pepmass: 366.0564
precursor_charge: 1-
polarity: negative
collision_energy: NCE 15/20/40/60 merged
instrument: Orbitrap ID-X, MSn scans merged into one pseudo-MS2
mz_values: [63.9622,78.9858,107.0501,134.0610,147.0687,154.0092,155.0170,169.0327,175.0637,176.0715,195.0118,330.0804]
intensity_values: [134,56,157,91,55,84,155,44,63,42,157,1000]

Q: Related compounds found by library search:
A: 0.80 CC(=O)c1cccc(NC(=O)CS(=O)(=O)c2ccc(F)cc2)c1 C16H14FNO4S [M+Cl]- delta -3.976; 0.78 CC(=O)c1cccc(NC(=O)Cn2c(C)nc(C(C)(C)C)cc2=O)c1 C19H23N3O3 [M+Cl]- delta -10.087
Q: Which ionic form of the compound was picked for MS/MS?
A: [M+Cl]-
Q: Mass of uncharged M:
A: 331.0878
Q: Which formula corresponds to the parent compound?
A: C17H17NO4S
Q: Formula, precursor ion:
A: C17H17ClNO4S-
Q: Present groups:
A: amide; sulfone; ketone; benzene ring
Q: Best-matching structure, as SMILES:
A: O=S(=O)(CC(=O)c1ccc(NC(C)=O)cc1)c1ccc(C)cc1
